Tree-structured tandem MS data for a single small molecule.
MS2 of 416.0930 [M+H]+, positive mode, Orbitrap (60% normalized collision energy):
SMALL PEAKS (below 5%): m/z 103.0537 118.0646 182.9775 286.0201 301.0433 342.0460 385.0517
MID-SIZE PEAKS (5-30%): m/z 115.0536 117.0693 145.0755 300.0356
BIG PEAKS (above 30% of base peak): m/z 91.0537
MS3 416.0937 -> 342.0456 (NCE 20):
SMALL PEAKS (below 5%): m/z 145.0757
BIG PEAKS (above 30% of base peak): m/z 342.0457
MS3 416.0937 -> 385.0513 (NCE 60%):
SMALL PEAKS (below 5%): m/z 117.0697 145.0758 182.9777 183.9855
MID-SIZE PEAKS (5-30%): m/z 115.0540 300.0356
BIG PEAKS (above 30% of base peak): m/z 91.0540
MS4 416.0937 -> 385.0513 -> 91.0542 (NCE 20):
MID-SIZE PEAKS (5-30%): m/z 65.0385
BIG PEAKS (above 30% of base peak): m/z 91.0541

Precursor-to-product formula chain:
C19H19ClN5O2S+ -(C2H6N2O)-> C17H13ClN3OS+
C19H19ClN5O2S+ -(CH5N)-> C18H14ClN4O2S+ -(C11H7ClN4O2S)-> C7H7+
{"formula": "C19H18ClN5O2S", "smiles": "c1(-n2c(Cc3ccccc3)nnc2SCC(=O)NC(=O)NC)ccc(Cl)cc1"}
